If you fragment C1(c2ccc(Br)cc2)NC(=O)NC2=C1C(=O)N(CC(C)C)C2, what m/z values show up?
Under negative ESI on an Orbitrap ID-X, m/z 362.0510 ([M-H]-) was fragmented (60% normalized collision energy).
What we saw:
strong (above 30% of base peak): [41.9980]
medium (5-30%): [78.9182	206.0923]
weak (below 5%): [178.0972]
